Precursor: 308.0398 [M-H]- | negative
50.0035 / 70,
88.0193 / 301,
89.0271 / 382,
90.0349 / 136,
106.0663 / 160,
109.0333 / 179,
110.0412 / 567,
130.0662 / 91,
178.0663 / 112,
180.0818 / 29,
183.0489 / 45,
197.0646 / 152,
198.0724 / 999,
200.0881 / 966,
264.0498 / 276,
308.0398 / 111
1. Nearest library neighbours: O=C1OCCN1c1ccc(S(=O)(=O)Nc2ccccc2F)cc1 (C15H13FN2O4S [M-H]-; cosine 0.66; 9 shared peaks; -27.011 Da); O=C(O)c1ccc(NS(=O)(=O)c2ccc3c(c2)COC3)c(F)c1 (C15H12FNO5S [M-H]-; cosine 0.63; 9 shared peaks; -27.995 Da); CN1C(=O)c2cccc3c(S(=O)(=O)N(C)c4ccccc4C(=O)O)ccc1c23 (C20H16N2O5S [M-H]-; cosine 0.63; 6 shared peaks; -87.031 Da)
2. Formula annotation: C14H12FNO4S
3. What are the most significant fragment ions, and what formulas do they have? 264.0498 C13H11FNO2S-, 110.0412 C6H5FN-, 90.0349 C6H4N-, 89.0271 C6H3N-, 88.0193 C6H2N-
4. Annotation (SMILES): Cc1cccc(S(=O)(=O)Nc2ccc(C(=O)O)c(F)c2)c1
5. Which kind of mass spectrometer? Orbitrap ID-X, MSn scans merged into one pseudo-MS2
6. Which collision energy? NCE 20/40/45/60 merged
